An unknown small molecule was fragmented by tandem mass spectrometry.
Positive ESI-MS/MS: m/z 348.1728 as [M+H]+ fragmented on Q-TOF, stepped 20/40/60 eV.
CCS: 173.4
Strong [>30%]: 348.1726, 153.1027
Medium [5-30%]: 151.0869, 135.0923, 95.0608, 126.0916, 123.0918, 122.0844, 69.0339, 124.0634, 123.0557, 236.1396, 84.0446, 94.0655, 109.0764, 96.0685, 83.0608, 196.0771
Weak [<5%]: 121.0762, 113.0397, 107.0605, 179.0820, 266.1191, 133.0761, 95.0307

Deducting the [M+H]+ adduct from the precursor gives 348.1728 - 1.0073 = 347.1655 Da.
Accurate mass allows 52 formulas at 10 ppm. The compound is C18H22FN3O3 (+2.9 ppm, 9 rings plus double bonds).
Observed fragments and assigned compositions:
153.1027 C8H13N2O+, loss of C10H10FNO2
151.0869 C8H11N2O+, loss of C10H12FNO2
126.0916 C7H12NO+, loss of C11H11FN2O2
124.0634 C6H8N2O+, loss of C12H15FNO2
123.0918 C7H11N2+, loss of C11H12FNO3
95.0608 C5H7N2+, loss of C13H16FNO3
69.0339 C4H5O+, loss of C14H18FN3O2
Matched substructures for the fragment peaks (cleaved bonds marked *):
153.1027 *C1CCOC1c1ccnn1C
151.0869 *C1CCOC1c1ccnn1C
124.0634 *COC(*)c1ccnn1C
95.0608 *C(*)c1ccnn1C
Correct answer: c1cc(F)cc(OC(C)CNC(=O)C2CCOC2c2ccnn2C)c1 with formula C18H22FN3O3
Stereo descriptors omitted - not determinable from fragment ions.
